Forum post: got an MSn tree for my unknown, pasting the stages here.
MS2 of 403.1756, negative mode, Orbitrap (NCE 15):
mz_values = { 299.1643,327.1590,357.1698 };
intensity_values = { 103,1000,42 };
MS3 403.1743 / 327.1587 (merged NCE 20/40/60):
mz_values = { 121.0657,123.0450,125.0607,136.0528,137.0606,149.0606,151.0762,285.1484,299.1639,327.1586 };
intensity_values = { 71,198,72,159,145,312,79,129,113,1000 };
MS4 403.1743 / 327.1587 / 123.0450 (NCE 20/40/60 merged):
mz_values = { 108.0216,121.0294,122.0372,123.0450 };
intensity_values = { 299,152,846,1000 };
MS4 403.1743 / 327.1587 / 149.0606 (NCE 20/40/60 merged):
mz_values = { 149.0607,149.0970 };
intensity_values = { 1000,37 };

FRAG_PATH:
C22H27O7-, minus C2H4O3 gives C20H23O4-, minus C13H16O2 gives C7H7O2-
C22H27O7-, minus C2H4O3 gives C20H23O4-, minus C11H14O2 gives C9H9O2-
ADDUCT	[M+HCOO]-
FORMULA	C21H26O5
NAME	prednisone
SMILES	CC12C=CC(=O)C=C1CCC1C2C(=O)CC2(C)C1CCC2(O)C(=O)CO
